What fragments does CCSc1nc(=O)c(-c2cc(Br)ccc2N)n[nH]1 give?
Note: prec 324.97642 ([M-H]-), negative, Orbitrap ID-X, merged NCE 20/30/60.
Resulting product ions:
S (> 30 %):
324.97427 [C11H10BrN4OS-]; 57.97497; 296.94308 [C9H6BrN4OS-]; 78.91807 [Br-]
M (5–30 %):
306.96375 [C11H8BrN4S-]; 237.96043; 219.94991 [C8H3BrN3-]; 278.93252 [C9H4BrN4S-]; 41.99794 [CNO-]
W (≤ 5 %):
41.01394; 249.91875
